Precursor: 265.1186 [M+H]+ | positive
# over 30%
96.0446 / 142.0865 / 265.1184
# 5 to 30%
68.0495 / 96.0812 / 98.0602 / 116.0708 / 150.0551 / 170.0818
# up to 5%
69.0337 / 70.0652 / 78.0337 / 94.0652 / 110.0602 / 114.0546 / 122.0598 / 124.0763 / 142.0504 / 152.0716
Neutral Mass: 264.1110
Candidate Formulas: C13H16N2O4 (+1.2 ppm), C8H17ClN6O2 (+4.4 ppm), C11H21O5P (-5.1 ppm), C14H17FN2S (+6.3 ppm); 17 CHNOPSFCl formulas within 10 ppm
Formula: C13H16N2O4
Diagnostic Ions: 70.0652 = pyrrolinium (proline/pyrrolidine immonium)
Groups: carboxylic acid, amide, pyridine, pyrrolidine
Smiles: CC(Oc1cccnc1)C(=O)N1CCC(C(=O)O)C1
Instrument: Bruker timsTOF Pro 2
Collision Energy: stepped 20/40/60 eV
Ccs: 156.2
